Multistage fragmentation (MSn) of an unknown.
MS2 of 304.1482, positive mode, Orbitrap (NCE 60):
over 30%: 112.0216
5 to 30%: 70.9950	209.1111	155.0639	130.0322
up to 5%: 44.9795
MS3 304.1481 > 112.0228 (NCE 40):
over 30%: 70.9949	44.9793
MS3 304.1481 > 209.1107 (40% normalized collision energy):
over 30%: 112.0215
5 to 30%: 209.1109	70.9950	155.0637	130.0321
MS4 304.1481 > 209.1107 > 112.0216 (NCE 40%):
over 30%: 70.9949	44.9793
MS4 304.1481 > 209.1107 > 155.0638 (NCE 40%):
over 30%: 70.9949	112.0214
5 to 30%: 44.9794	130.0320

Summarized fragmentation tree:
C16H22N3OS+ -(C5H5NO)-> C11H17N2S+ -(C6H11N)-> C5H6NS+
C16H22N3OS+ -(C5H5NO)-> C11H17N2S+ -(C4H6)-> C7H11N2S+
Q: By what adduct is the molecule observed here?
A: [M+H]+
Q: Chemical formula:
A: C16H21N3OS
Q: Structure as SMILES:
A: Cc1nc(CN2CCCC(COc3ccncc3)C2)cs1
